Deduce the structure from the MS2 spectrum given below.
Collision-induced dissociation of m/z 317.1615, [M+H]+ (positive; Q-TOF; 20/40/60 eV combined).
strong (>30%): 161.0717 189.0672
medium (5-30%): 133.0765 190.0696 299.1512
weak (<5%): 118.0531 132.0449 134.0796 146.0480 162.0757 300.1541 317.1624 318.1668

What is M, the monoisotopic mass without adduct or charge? 316.1535. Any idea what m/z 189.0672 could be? C10H9N2O2+. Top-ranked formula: C16H20N4O3. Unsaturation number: 9. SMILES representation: CN(C)c1nc2cc(C(=O)NCCC3CCC(=O)N3)ccc2o1.
